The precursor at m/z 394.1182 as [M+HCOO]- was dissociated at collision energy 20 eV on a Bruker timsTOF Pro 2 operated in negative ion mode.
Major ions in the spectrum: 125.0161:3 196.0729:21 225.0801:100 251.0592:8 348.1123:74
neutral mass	349.1193
formula	C17H20ClN3O3
groups	amide; urea; benzene ring; furan; aryl chloride
smiles	CC(Cc1cccc(Cl)c1)NC(=O)CNC(=O)NCc1ccco1
